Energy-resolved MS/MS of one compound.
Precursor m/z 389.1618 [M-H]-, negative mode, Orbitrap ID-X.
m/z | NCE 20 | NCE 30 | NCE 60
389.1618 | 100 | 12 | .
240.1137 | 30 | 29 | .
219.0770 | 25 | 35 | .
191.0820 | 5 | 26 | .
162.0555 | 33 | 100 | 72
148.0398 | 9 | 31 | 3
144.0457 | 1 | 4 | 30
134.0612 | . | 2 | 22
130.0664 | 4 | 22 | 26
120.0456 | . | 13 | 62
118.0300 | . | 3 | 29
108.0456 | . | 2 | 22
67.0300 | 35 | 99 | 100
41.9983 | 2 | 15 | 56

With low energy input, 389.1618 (C22H21N4O3-) is the prominent product ion; with high energy input, 67.0300 (C3H3N2-) is.
Molecular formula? C22H22N4O3
Identify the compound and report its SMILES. CC1Oc2ccccc2N(CC(=O)NCc2ccccc2Cn2ccnc2)C1=O
